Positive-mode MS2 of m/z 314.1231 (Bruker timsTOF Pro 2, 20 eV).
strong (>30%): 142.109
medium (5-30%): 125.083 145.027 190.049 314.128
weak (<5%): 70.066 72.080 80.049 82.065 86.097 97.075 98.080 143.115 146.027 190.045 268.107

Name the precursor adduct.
[M+H]+
If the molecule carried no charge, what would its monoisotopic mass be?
313.1150
Determine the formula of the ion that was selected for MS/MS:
C13H15F3N5O+
Fragment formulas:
190.049 C8H7F3NO+; 145.027 C7H4F3+; 142.109 C5H12N5+
Interpret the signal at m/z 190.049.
C8H7F3NO+
Neutral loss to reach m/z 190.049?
C5H8N4
Give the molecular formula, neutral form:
C13H14F3N5O
Index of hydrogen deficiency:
8
Groups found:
amide, benzene ring, aryl fluoride
Suggested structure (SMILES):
CCCC(NC(=O)Cc1cc(F)c(F)cc1F)c1nnn[nH]1
